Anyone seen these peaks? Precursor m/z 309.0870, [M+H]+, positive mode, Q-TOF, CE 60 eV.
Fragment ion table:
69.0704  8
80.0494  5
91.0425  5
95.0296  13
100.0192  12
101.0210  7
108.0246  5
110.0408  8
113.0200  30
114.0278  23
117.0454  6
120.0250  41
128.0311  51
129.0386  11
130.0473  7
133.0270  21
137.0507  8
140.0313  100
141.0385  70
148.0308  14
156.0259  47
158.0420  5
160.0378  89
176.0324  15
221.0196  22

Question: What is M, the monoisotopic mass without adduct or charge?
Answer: 308.0806
Question: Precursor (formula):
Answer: C12H16F3N2O2S+
Question: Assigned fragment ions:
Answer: 221.0196 C7H7F2N2O2S+, 160.0378 C7H5F3N+, 69.0704 C5H9+
Question: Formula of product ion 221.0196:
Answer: C7H7F2N2O2S+
Question: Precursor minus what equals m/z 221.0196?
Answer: C5H9F
Question: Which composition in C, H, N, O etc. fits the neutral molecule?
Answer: C12H15F3N2O2S
Question: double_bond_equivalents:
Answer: 5
Question: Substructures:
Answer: aniline nitrogen, sulfonamide, benzene ring, trifluoromethyl
Question: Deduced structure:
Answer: FC(F)(F)c1cc(S(N)(=O)=O)ccc1NC1CCCC1
